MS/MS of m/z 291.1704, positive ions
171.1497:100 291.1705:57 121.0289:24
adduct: [M+H]+
formula: C16H22N2O3
precursor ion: C16H23N2O3+
fragments: 171.1497 C9H19N2O+; 121.0289 C7H5O2+
smiles: O=C(c1ccccc1O)N1CCN(CC2CCOC2)CC1
instrument: Bruker timsTOF Pro 2
collision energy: 20 eV
ccs: 169.7
